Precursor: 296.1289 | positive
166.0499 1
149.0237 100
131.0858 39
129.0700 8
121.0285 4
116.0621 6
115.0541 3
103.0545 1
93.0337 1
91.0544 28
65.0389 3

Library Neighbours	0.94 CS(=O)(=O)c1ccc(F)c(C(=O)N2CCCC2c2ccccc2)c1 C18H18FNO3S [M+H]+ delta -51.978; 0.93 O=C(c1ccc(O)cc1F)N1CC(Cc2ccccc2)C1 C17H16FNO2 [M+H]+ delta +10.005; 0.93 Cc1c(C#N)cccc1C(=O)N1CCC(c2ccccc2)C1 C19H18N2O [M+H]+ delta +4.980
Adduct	[M+H]+
Formula	C18H17NO3
Fragments	149.0237 C8H5O3+, 131.0858 C10H11+, 129.0700 C10H9+, 116.0621 C9H8+, 91.0544 C7H7+
Diagnostic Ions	91.0544 = benzyl/tropylium
Smiles	O=C(NCC1Cc2ccccc2C1)c1cccc2c1OCO2
Instrument	Bruker timsTOF Pro 2
Collision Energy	40 eV
Ccs	163.6
